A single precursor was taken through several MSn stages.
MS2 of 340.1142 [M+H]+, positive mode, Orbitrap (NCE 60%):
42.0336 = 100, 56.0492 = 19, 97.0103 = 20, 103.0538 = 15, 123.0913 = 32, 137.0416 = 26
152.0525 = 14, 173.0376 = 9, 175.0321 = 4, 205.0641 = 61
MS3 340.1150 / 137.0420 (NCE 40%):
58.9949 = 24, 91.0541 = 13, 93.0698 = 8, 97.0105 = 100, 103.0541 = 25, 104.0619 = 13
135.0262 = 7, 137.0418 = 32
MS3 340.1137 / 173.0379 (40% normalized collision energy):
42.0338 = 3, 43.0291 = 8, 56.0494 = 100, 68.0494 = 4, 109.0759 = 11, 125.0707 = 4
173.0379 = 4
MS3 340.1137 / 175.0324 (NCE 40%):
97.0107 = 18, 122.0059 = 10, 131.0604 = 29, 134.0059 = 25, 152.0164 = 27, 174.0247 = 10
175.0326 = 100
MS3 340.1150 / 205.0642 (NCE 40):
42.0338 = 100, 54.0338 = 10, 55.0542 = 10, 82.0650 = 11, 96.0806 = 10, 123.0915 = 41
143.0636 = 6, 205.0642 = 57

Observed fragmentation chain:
C15H22N3O2S2+, minus C7H13N3O2S gives C8H9S+
C15H22N3O2S2+, minus C9H13NS gives C6H9N2O2S+
Elemental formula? C15H21N3O2S2
Output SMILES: CC(C)c1nc(S(=O)(=O)N2CCC(c3ccsc3)C2)cn1C
